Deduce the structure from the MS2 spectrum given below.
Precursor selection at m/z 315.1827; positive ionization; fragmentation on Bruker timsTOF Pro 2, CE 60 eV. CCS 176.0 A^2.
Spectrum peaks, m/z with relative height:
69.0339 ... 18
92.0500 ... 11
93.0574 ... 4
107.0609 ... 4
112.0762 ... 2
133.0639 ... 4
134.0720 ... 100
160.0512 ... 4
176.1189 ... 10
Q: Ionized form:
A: [M+H]+
Q: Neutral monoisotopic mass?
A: 314.1743
Q: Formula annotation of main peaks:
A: 176.1189 C10H14N3+, 160.0512 C8H6N3O+, 134.0720 C7H8N3+, 107.0609 C6H7N2+, 93.0574 C6H7N+, 92.0500 C6H6N+, 69.0339 C4H5O+
Q: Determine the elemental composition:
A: C17H22N4O2
Q: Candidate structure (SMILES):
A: CCCn1c(NC(=O)C2CC(C)CC(=O)N2)nc2ccccc21
